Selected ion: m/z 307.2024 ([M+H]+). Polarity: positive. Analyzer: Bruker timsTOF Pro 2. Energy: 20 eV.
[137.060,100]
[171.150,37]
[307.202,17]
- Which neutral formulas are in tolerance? C14H27FN2O4 (-1.2 ppm), C17H26N2O3 (+2.6 ppm), C16H31ClO3 (-3.4 ppm), C14H30N2O3S (-8.5 ppm); 14 CHNOPSFCl formulas within 10 ppm
- Write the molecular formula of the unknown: C17H26N2O3
- Formula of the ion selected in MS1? C17H27N2O3+
- Please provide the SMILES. COc1cc(CN2CCN(C3CCOCC3)CC2)ccc1O
